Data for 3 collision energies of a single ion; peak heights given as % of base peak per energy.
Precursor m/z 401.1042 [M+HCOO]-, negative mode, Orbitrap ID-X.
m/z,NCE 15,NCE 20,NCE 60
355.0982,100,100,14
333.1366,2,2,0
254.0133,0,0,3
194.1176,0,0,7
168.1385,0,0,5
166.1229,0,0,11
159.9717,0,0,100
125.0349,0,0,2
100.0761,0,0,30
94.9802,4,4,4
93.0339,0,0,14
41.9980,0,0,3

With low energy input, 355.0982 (C17H21Cl2N2O2-) is the prominent product ion; with high energy input, 159.9717 (C6H4Cl2N-) is.
FRAGMENTS: 355.0982 C17H21Cl2N2O2-; 166.1229 C10H16NO-; 159.9717 C6H4Cl2N-; 100.0761 C5H10NO-; 93.0339 C6H5O-
FORMULA: C17H22Cl2N2O2
SMILES: CC(C)(C)C(=O)N1CCC(C(=O)Nc2ccc(Cl)c(Cl)c2)CC1
NAME: N-(3,4-dichlorophenyl)-1-(2,2-dimethylpropanoyl)piperidine-4-carboxamide
